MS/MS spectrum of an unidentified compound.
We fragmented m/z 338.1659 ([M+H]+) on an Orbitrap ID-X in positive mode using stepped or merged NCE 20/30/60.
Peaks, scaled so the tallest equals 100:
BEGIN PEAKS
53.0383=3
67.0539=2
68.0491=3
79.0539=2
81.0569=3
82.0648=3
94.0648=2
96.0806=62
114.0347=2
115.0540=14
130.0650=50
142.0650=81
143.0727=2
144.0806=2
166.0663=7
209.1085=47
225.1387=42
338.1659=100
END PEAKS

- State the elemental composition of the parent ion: C20H21FN3O+
- What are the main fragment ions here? 225.1387 C15H17N2+, 209.1085 C11H14FN2O+, 142.0650 C10H8N+, 130.0650 C9H8N+, 96.0806 C6H10N+
- From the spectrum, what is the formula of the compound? C20H20FN3O
- What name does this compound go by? 4-[(3-{[(5-fluoropyridin-2-yl)oxy]methyl}pyrrolidin-1-yl)methyl]quinoline
- Output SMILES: Fc1ccc(OCC2CCN(Cc3ccnc4ccccc34)C2)nc1
